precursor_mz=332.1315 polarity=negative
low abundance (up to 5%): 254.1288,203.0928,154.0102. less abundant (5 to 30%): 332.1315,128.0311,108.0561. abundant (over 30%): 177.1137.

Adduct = [M-H]-
Formula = C16H17F2N5O
Smiles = Cc1ccc(N2CCN(C(=O)Nc3cc(F)cc(F)c3)CC2)nn1
Instrument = Orbitrap ID-X
Collision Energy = NCE 30
